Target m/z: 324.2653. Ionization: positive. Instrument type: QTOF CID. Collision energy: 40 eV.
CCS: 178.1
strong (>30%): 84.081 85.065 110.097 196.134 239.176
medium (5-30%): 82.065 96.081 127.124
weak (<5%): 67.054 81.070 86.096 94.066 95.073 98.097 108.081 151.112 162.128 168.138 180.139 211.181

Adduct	[M+H]+
Formula	C18H33N3O2
Diagnostic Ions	84.081 = tetrahydropyridinium (piperidine type)
Smiles	CC1CCOC1C(=O)NCC1(N2CCCCC2)CCN(C)CC1
